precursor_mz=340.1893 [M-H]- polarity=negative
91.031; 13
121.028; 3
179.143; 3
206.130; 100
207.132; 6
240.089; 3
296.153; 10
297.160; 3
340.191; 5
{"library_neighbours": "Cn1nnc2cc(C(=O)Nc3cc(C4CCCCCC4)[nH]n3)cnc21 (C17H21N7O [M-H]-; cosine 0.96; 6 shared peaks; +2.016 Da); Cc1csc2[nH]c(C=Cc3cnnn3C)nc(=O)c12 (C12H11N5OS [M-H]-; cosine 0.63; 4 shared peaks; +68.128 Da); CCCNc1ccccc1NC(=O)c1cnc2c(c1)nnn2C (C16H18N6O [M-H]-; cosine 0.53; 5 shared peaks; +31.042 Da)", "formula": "C17H23N7O", "precursor_ion": "C17H22N7O-", "rdbe": "10", "smiles": "CC(Cc1cc(NC(=O)c2cnc3c(c2)nnn3C)[nH]n1)C(C)(C)C", "instrument": "Bruker timsTOF Pro 2", "collision_energy": "40 eV", "ccs": "195.4"}
